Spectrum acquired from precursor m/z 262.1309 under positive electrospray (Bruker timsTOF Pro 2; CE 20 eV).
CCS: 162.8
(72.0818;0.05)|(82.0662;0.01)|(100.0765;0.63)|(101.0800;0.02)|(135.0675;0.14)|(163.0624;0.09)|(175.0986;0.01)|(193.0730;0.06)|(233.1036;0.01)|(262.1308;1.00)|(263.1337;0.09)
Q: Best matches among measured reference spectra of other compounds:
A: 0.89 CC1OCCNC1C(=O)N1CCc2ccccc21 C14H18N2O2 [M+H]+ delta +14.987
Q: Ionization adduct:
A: [M+H]+
Q: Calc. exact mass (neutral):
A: 261.1226
Q: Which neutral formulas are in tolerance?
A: C9H16FN5O3 (-0.4 ppm), C12H15N5O2 (+4.0 ppm), C9H19N5O2S (-8.9 ppm), C11H19NO6 (+9.1 ppm); 13 CHNOPSFCl formulas within 10 ppm
Q: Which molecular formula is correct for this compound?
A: C12H15N5O2
Q: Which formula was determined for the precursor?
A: C12H16N5O2+
Q: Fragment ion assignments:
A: 193.0730 C8H9N4O2+; 163.0624 C7H7N4O+; 135.0675 C6H7N4+; 100.0765 C5H10NO+; 72.0818 C4H10N+
Q: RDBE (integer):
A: 8
Q: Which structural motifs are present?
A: secondary amine; morpholine; pyrimidine
Q: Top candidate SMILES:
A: Cc1cncnc1-c1noc(C2CNCC(C)O2)n1
Q: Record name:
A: (2R,6R)-2-methyl-6-[3-(5-methylpyrimidin-4-yl)-1,2,4-oxadiazol-5-yl]morpholine
